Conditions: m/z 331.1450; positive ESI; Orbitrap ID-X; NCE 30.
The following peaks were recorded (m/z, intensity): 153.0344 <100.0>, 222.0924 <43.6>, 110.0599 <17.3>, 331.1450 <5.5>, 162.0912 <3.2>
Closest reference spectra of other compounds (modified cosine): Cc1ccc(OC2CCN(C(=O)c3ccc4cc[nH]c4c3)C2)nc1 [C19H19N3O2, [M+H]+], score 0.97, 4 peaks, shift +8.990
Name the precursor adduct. [M+H]+
Formula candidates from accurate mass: C14H18N8S (+0.6 ppm), C18H19FN2O3 (-0.7 ppm), C10H21ClF2N6O2 (-1.6 ppm), C13H28ClFN2S2 (+3.3 ppm); 30 CHNOPSFCl formulas within 5 ppm
Formula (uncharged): C18H19FN2O3
Give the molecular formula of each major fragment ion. 222.0924 C12H13FNO2+, 162.0912 C10H12NO+, 153.0344 C8H6FO2+, 110.0599 C6H8NO+
Enter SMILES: COc1ccc(C(=O)N2CCC(Oc3ccc(C)cn3)C2)cc1F
